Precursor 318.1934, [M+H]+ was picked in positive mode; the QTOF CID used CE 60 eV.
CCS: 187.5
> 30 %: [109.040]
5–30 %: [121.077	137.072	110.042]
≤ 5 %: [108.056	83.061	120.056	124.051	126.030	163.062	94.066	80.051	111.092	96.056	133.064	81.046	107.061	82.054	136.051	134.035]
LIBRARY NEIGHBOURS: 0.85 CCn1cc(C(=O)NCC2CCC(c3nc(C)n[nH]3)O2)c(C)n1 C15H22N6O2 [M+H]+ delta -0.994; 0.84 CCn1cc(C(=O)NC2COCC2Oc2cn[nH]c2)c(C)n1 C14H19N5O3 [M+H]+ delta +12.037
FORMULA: C16H23N5O2
FRAGMENTS: 120.056 C6H6N3+, 108.056 C5H6N3+, 83.061 C4H7N2+
SMILES: CCn1nc(C)cc1-c1nc(CC(=O)NC2CCCCC2)no1
NAME: N-cyclohexyl-2-[5-(1-ethyl-3-methyl-1H-pyrazol-5-yl)-1,2,4-oxadiazol-3-yl]acetamide
